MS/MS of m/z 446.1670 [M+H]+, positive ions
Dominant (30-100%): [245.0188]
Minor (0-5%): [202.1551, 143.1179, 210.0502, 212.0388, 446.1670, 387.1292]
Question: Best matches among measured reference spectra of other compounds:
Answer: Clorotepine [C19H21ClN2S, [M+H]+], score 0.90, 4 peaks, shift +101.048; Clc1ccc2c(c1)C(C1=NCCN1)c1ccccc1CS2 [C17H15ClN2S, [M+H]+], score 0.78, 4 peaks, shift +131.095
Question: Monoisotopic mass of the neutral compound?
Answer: 445.1591
Question: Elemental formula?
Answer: C23H28ClN3O2S
Question: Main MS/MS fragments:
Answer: 245.0188 C14H10ClS+; 202.1551 C9H20N3O2+
Question: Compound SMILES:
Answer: c12ccccc1C(OCCN1CCN(CCC(N)=O)CC1)Cc1cc(Cl)ccc1S2
Question: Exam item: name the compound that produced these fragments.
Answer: 3-(4-{2-[(2-chloro-10,11-dihydrodibenzo[b,f]thiepin-10-yl)oxy]ethyl}-1-piperazinyl)propanamide
Question: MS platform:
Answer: Orbitrap ID-X
Question: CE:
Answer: NCE 30%
